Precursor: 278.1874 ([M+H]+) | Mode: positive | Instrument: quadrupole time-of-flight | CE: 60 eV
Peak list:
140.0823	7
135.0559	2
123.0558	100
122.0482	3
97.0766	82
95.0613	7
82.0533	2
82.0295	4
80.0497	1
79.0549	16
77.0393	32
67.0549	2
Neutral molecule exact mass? 277.1790
Elemental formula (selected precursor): C15H24N3O2+
Peak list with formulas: 140.0823 C6H10N3O+; 123.0558 C6H7N2O+; 97.0766 C5H9N2+; 79.0549 C6H7+; 77.0393 C6H5+
The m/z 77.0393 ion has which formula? C6H5+
Q: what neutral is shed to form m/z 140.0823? C9H14O
Give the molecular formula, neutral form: C15H23N3O2
Rings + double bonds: 6
Annotated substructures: amide, alcohol, pyrazole
Assigned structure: CCCn1nc(C)c(C(=O)NC2C=CC(CO)C2)c1C
